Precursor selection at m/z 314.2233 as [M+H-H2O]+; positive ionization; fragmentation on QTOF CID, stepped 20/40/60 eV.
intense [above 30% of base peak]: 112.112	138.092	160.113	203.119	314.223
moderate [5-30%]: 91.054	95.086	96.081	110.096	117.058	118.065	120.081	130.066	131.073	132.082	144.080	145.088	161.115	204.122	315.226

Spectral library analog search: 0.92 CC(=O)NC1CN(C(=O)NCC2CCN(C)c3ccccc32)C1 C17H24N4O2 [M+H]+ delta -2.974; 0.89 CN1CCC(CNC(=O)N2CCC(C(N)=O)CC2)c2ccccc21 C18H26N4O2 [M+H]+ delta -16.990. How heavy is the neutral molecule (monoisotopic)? 331.2260. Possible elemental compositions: C16H30FN3O3 (-1.6 ppm), C19H29N3O2 (+1.8 ppm), C9H27F2N9O2 (+3.1 ppm), C18H34ClNO2 (-3.7 ppm); 14 CHNOPSFCl formulas within 10 ppm. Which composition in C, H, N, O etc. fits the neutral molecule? C19H29N3O2. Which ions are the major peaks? 203.119 C12H15N2O+; 160.113 C11H14N+; 144.080 C10H10N+; 138.092 C8H12NO+; 132.082 C9H10N+; 118.065 C8H8N+; 112.112 C7H14N+; 95.086 C7H11+. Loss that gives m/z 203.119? C7H13N. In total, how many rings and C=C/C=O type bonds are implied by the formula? 7. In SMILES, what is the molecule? CN1CCC(CNC(=O)N2CCCC2C(C)(C)O)c2ccccc21.
